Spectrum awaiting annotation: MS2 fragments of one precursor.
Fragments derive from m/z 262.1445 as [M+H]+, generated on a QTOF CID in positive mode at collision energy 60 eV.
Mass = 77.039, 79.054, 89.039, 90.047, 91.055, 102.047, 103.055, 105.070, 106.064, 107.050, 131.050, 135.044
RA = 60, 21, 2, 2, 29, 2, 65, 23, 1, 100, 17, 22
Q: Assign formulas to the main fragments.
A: 107.050 C7H7O+, 105.070 C8H9+, 103.055 C8H7+, 91.055 C7H7+, 77.039 C6H5+
Q: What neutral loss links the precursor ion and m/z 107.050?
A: C8H13NO2
Q: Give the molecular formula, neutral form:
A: C15H19NO3
Q: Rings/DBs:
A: 7
Q: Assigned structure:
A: CC1(NC(=O)CCc2ccc(C(=O)O)cc2)CCC1
